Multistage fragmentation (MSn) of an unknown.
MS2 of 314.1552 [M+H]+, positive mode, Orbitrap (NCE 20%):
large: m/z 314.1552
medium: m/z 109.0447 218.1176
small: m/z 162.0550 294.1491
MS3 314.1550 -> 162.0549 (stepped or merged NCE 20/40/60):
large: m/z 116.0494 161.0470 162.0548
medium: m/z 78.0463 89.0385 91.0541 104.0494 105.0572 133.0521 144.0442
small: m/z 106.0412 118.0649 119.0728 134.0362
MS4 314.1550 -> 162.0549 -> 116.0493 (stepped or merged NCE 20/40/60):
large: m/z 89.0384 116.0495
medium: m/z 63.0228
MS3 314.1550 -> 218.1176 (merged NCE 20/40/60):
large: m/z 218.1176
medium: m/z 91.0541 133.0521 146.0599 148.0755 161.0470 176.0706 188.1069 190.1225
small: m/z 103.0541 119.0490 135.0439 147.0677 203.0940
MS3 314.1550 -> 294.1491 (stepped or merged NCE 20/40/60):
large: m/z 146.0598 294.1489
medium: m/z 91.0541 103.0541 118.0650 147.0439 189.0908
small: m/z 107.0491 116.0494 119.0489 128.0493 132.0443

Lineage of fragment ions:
C19H21FNO2+ -(C10H13F)-> C9H8NO2+ -(CH2O2)-> C8H6N+
C19H21FNO2+ -(C6H5F)-> C13H16NO2+
C19H21FNO2+ -(FH)-> C19H20NO2+
What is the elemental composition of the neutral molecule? C19H20FNO2. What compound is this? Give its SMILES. c12cccc(OCCC)c1CCN(Cc1ccc(F)cc1)C2=O.
